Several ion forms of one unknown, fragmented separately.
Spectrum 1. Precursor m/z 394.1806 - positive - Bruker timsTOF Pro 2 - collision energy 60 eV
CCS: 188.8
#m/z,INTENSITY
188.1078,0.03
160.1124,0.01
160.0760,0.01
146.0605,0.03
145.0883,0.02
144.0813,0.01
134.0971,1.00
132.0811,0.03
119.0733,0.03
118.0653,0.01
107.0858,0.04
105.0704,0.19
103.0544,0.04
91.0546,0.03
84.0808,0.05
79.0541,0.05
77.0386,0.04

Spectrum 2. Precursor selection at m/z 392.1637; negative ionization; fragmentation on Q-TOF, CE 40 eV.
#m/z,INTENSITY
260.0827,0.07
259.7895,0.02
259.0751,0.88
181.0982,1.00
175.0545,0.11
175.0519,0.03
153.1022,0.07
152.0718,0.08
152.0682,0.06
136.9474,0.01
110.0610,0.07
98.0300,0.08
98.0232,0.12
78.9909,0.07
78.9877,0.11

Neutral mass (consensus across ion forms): 393.1733 from 394.1806 as [M+H]+; 393.1710 from 392.1637 as [M-H]-
1. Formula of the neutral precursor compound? C19H27N3O4S
2. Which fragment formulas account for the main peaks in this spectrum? from the [M-H]- precursor, 259.0751 C10H15N2O4S-, 181.0982 C9H13N2O2-, 175.0545 C6H11N2O2S-, 98.0232 C4H4NO2-, 78.9877 CH3O2S-
3. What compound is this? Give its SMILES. Cc1cccc(N2CC(C(=O)NC3CCN(S(C)(=O)=O)CC3)CC2=O)c1C
